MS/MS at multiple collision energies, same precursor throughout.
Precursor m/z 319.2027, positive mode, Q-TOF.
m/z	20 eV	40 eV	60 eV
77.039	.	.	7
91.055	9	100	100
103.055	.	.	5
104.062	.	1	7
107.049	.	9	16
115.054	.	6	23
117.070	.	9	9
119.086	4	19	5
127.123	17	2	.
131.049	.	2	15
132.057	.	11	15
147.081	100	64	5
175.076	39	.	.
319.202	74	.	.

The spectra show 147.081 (C10H11O+) as the strongest signal at low energy, with 91.055 (C7H7+) taking its place at high energy.
Question: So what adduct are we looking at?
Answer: [M+H]+
Question: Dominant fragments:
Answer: 175.076 C11H11O2+; 147.081 C10H11O+; 132.057 C9H8O+; 131.049 C9H7O+; 127.123 C7H15N2+; 119.086 C9H11+; 115.054 C9H7+; 107.049 C7H7O+
Question: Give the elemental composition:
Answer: C18H26N2O3
Question: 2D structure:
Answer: COc1ccccc1C1(C(=O)N2CCN(CC(C)O)CC2)CC1
